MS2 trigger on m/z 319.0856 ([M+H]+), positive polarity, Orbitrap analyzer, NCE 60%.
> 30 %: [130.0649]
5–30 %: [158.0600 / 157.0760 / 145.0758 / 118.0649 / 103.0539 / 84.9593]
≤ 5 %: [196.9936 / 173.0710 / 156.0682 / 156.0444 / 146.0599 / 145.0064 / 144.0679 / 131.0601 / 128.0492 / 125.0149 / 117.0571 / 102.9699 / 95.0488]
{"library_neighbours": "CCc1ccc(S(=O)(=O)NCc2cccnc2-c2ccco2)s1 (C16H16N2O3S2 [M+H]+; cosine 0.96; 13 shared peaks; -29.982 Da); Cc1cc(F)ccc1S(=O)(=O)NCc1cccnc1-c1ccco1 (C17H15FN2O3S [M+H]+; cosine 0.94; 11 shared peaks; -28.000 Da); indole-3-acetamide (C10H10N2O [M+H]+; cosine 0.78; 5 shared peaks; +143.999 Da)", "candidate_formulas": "C14H14N4O3S (-1.1 ppm), C12H8F2N8O (-1.9 ppm), C10H17ClF2N2O5 (-3.4 ppm); 36 CHNOPSFCl formulas within 5 ppm", "formula": "C14H14N4O3S", "groups": "sulfonamide; pyridine; furan; pyrazole", "smiles": "Cn1cc(S(=O)(=O)NCc2cccnc2-c2ccco2)cn1"}
